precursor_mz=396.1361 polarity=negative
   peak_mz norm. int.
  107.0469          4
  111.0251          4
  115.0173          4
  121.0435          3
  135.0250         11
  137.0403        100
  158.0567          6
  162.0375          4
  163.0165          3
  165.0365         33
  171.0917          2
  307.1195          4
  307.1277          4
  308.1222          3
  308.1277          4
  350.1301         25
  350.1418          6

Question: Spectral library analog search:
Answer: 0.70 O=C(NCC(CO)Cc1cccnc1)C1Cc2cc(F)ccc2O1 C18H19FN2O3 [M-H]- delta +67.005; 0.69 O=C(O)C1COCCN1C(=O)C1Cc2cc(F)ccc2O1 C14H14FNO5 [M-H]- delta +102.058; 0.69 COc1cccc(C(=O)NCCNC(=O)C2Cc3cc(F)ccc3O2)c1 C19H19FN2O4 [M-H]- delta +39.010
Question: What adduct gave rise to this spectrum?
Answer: [M+HCOO]-
Question: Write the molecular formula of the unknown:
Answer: C20H18FN3O2
Question: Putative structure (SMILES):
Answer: O=C(NCc1cccc(Cn2cccn2)c1)C1Cc2cc(F)ccc2O1
Question: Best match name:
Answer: 5-fluoro-N-({3-[(1H-pyrazol-1-yl)methyl]phenyl}methyl)-2,3-dihydro-1-benzofuran-2-carboxamide
Question: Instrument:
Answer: Bruker timsTOF Pro 2
Question: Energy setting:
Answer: 40 eV
Question: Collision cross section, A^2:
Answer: 194.5
